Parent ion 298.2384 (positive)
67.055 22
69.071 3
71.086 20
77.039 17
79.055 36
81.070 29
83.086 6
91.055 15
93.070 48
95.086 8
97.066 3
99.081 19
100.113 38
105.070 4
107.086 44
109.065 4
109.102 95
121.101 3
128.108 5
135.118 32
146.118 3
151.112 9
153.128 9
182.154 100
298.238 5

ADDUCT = [M+H]+
FORMULA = C17H31NO3
FRAGMENTS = 182.154 C11H20NO+, 109.102 C8H13+, 107.086 C8H11+, 100.113 C6H14N+, 93.070 C7H9+
SMILES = CCC(CC)(CNC1CCC2(CCOCC2)CC1)C(=O)O
NAME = 2-ethyl-2-[({3-oxaspiro[5.5]undecan-9-yl}amino)methyl]butanoic acid
INSTRUMENT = Bruker timsTOF Pro 2
COLLISION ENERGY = 40 eV
CCS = 178.8
